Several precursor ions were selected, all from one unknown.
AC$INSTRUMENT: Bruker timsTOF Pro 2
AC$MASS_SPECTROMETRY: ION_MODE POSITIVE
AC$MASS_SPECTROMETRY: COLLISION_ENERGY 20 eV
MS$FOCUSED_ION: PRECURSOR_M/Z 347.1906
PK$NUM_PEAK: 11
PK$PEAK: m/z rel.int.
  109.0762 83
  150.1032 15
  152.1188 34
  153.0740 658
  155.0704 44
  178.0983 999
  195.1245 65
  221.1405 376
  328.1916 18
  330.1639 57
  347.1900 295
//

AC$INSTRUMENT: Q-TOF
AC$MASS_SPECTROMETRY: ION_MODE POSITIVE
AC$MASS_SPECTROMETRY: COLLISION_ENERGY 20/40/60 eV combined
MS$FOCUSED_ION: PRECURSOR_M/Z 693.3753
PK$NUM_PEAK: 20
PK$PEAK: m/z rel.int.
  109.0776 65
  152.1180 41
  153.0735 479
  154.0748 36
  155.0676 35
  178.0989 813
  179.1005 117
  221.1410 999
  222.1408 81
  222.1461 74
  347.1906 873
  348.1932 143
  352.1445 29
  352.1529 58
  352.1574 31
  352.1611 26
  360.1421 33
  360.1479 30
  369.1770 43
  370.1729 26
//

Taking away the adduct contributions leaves 346.1833 from 347.1906 as [M+H]+, 346.1840 from 693.3753 as [2M+H]+.
Q: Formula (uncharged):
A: C18H26N4OS
Q: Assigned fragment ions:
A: from the [2M+H]+ precursor, 347.1906 C18H27N4OS+; 221.1410 C11H17N4O+; 178.0989 C9H12N3O+; 153.0735 C9H13S+; 109.0776 C6H9N2+
Q: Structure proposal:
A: CCc1sc(C(C)NC(=O)N2CCCc3c(cnn3C)C2)cc1C
